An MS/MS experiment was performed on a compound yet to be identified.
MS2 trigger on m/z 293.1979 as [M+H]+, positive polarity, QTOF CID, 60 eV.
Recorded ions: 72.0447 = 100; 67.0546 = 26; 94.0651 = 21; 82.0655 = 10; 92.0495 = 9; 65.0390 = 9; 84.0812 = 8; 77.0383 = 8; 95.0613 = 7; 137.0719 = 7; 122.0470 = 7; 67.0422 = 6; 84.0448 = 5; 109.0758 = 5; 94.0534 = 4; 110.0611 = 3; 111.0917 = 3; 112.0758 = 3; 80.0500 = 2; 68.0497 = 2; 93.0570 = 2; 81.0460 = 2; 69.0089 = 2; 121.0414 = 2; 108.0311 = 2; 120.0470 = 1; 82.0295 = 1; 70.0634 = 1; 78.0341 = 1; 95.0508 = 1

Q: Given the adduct [M+H]+, what is the neutral mass? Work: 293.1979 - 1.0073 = 292.1906 Da.
10 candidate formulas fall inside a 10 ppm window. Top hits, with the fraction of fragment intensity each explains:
C12H25FN4O3 -1.5 ppm, 74%
C15H24N4O2 +2.4 ppm, 98%
C8H21FN10O +7.7 ppm, 88%
On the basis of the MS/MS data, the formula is C15H24N4O2 (+2.4 ppm; 6 rings and double bonds).
Peak-by-peak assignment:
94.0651 C6H8N+, loss of C9H17N3O2
92.0495 C6H6N+, loss of C9H19N3O2
84.0812 C5H10N+, loss of C10H15N3O2; tetrahydropyridinium (piperidine type)
82.0655 C5H8N+, loss of C10H17N3O2
72.0447 C3H6NO+, loss of C12H19N3O
67.0546 C5H7+, loss of C10H18N4O2
65.0390 C5H5+, loss of C10H20N4O2
Result: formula C15H24N4O2, SMILES CN(C)C(=O)N1CCC(c2nc(C3CC3(C)C)no2)CC1
